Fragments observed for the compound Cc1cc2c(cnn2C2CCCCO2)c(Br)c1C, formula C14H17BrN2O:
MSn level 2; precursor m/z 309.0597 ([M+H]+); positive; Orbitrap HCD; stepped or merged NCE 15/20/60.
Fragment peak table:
data = {43.018: (3, "C2H3O+"), 57.070: (9, "C4H9+"), 67.054: (8, "C5H7+"), 85.064: (27, "C5H9O+"), 131.060: 13, 145.076: (6, "C9H9N2+"), 146.084: (49, "C9H10N2+"), 170.955: 4, 225.002: (100, "C9H10BrN2+")}
